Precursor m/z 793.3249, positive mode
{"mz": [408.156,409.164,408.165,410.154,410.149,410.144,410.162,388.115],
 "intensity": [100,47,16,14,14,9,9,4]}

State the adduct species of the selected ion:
[2M+Na]+
Empirical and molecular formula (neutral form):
C20H24ClN5O
What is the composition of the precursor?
C40H48Cl2N10NaO2+
Which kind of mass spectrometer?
Bruker timsTOF Pro 2
CE:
60 eV
Collision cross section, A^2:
267.6
